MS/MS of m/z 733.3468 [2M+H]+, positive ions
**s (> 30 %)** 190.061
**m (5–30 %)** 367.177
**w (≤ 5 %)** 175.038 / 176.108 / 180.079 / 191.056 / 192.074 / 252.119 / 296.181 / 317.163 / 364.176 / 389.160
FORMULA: C20H22N4O3
FRAGMENTS: 367.177 C20H23N4O3+, 190.061 C9H8N3O2+
NAME: 1-{4-methoxy-1-methyl-1H-pyrazolo[3,4-b]pyridine-5-carbonyl}-2-(4-methoxyphenyl)pyrrolidine
SMILES: COc1c(C(=O)N2CCCC2c2ccc(OC)cc2)cnc2c1cnn2C
INSTRUMENT: Bruker timsTOF Pro 2
COLLISION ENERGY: 60 eV
CCS: 254.8
